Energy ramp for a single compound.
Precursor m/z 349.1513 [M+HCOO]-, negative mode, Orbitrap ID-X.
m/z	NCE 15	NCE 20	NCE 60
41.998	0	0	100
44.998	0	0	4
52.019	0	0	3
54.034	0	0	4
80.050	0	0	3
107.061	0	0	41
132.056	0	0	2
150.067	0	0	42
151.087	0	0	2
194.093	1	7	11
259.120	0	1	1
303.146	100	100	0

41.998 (CNO-) becomes the base peak at high energy, while 303.146 (C15H19N4O3-) holds that role at low energy.
- Main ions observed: 303.146 C15H19N4O3-; 194.093 C9H12N3O2-; 150.067 C7H8N3O-; 107.061 C6H7N2-; 41.998 CNO-
- Suggest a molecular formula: C15H20N4O3
- Translate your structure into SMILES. Cc1noc(C)c1CNC(=O)c1n[nH]c2c1CC(C)OC2C
